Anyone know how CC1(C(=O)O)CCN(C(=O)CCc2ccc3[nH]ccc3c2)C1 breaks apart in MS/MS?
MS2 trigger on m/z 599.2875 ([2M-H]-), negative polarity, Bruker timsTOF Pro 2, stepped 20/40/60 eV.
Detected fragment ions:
[299.1406,100] "C17H19N2O3-"
[255.1498,8] "C16H19N2O-"
[142.0671,3] "C10H8N-"
[128.0727,16] "C6H10NO2-"
CCS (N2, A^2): 238.1
